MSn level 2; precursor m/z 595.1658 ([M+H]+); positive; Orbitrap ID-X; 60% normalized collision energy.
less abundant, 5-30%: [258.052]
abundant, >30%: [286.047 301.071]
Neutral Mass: 594.1585
Formula: C27H30O15
Class: Phenylpropanoids and polyketides / Flavonoids
Np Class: Shikimates and Phenylpropanoids / Flavonoids
Smiles: COc1cc(-c2cc(=O)c3c(O)cc(OC4OC(CO)C(O)C(O)C4OC4OCC(O)(CO)C4O)cc3o2)ccc1O
Name: 3'-Methoxyapiin
Reported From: Apium graveolens
